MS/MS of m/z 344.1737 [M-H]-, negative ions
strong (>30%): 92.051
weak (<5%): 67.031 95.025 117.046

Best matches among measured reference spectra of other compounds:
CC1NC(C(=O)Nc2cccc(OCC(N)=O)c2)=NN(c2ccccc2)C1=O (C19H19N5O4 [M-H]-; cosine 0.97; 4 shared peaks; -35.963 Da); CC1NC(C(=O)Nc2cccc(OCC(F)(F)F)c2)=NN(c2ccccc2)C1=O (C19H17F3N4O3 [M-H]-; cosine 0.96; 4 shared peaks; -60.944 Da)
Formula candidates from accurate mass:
C17H23N5O3 (+2.6 ppm), C14H27ClF3N3O (+4.4 ppm), C11H28ClN5O5 (+8.9 ppm); 37 CHNOPSFCl formulas within 10 ppm
Formula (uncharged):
C17H23N5O3
Can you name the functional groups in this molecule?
amide; lactam; benzene ring
SMILES:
CC1NC(C(=O)NCC(=O)NC(C)(C)C)=NN(c2ccccc2)C1=O
MS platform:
Bruker timsTOF Pro 2
CE:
60 eV
CCS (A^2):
189.1
